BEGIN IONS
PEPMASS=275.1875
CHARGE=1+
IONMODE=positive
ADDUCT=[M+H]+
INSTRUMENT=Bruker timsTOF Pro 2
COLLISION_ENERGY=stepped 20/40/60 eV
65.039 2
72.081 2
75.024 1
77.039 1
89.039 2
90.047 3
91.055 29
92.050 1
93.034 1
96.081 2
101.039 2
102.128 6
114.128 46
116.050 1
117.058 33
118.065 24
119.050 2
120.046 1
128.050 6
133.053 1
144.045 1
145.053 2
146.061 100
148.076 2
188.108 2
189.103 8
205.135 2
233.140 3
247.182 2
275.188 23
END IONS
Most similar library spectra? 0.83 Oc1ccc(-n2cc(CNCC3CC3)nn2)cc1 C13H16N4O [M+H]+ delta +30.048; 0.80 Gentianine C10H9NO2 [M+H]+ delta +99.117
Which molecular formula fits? C15H22N4O
Calculated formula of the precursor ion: C15H23N4O+
Top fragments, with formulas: 114.128 C7H16N+, 102.128 C6H16N+
What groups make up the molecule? phenol; tertiary amine; benzene ring
Annotated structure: CC(C)N(Cc1cn(-c2ccc(O)cc2)nn1)C(C)C
